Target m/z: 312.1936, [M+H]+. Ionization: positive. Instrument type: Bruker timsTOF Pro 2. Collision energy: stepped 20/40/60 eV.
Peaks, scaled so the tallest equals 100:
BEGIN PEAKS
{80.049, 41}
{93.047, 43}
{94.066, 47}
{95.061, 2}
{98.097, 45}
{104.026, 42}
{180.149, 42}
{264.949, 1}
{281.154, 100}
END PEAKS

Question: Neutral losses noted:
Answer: CH5N (methylamine) to 281.154
Question: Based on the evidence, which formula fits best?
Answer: C16H21N7
Question: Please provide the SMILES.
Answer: CN1CCCC(CNc2cnc(C#N)cn2)C1c1ccnn1C
Question: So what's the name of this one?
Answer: 5-({[(2R,3S)-1-methyl-2-(1-methyl-1H-pyrazol-5-yl)piperidin-3-yl]methyl}amino)pyrazine-2-carbonitrile
